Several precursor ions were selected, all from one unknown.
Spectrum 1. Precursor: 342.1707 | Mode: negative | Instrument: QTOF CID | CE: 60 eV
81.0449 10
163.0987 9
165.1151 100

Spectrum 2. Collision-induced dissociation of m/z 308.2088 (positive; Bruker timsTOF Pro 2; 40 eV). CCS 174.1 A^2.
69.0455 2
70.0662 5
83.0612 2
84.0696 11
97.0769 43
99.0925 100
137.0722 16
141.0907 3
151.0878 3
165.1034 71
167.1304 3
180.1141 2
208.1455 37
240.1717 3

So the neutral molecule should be 307.2013 from 342.1707 as [M+Cl]-, 307.2015 from 308.2088 as [M+H]+.
Which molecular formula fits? C15H25N5O2. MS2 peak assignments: from the [M+H]+ precursor, 208.1455 C11H18N3O+; 165.1034 C9H13N2O+; 137.0722 C7H9N2O+; 99.0925 C5H11N2+; 97.0769 C5H9N2+. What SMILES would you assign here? COC1(CNC(=O)N2CCN(C)C(c3ncc[nH]3)C2)CCC1.
